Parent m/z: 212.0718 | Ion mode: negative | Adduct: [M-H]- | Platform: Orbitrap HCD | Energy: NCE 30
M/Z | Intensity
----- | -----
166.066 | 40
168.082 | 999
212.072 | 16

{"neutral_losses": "CO2 (carbon dioxide) to 168.082; CH2O2 (formic acid (or H2O + CO)) to 166.066", "formula": "C13H11NO2", "groups": "carboxylic acid, aniline nitrogen, benzene ring", "smiles": "c1ccc(Nc2ccccc2C(=O)O)cc1", "name": "N-phenylanthranilic acid"}
